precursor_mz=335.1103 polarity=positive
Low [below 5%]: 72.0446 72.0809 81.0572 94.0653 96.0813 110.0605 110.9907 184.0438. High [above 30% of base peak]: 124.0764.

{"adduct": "[M+H]+", "formula": "C13H22N2O4S2", "smiles": "CC(C)N(C)C(=O)CSCc1ccc(S(=O)(=O)N(C)C)o1", "instrument": "Bruker timsTOF Pro 2", "collision_energy": "40 eV", "ccs": "168.2"}
